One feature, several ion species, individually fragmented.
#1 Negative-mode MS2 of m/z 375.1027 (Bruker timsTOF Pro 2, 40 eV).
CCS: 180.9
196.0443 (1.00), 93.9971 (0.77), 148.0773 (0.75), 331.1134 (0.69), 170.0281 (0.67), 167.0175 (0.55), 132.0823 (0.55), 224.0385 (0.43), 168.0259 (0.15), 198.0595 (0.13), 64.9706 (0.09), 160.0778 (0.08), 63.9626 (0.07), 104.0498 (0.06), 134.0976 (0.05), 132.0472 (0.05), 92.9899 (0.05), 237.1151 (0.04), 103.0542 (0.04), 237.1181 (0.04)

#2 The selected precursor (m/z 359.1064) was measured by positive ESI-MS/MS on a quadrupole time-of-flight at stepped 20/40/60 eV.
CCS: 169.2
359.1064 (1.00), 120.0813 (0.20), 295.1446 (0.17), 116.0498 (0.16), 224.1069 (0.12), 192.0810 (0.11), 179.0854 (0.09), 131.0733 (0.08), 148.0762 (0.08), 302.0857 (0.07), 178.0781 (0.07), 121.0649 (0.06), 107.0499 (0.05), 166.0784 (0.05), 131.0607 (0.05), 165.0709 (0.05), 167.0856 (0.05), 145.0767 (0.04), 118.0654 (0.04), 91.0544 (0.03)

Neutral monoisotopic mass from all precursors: 376.1100 from 375.1027 as [M-H]-; 376.1097 from 359.1064 as [M+H-H2O]+.
formula: C18H20N2O5S
fragments: from the [M+H-H2O]+ precursor, 302.0857 C16H16NO3S+, 148.0762 C9H10NO+, 131.0733 C9H9N+, 120.0813 C8H10N+, 116.0498 C8H6N+
name: 4-({3-[4-(methylsulfamoyl)phenyl]propanamido}methyl)benzoic acid
smiles: CNS(=O)(=O)c1ccc(CCC(=O)NCc2ccc(C(=O)O)cc2)cc1
